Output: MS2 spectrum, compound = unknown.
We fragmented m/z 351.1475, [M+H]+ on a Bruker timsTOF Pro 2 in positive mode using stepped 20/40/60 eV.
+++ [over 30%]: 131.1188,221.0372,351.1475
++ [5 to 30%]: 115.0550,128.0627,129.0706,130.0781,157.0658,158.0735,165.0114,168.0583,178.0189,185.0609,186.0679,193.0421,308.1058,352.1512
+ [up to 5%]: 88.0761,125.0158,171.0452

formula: C18H23ClN2O3
groups: amide; alcohol; tertiary amine; benzene ring; piperazine; aryl chloride
smiles: O=C(C1CC12CCOc1ccc(Cl)cc12)N1CCN(CCO)CC1
